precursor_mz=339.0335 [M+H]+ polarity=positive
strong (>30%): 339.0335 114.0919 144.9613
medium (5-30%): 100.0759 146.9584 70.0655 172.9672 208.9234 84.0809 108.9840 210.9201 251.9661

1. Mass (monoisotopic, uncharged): 338.0259
2. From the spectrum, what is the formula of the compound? C12H16Cl2N2O3S
3. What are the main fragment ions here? 208.9234 C6H3Cl2O2S+; 144.9613 C6H3Cl2+; 114.0919 C6H12NO+; 100.0759 C5H10NO+; 70.0655 C4H8N+
4. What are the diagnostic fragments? 100.0759 = methylene-morpholinium
5. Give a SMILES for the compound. O=S(=O)(NCCN1CCOCC1)c1cc(Cl)ccc1Cl
6. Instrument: Bruker timsTOF Pro 2
7. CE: stepped 20/40/60 eV
8. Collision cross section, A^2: 169.7
